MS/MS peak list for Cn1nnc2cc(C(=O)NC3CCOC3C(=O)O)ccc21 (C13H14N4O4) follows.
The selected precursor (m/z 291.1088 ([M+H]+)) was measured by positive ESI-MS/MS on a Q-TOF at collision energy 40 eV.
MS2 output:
<x>77.039 104.050 132.045 133.064 159.067 160.051 177.078 189.078 217.110 233.104 245.104 263.115</x>
<intensity>6 37 100 48 8 87 8 23 24 15 20 14</intensity>
CCS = 169.4
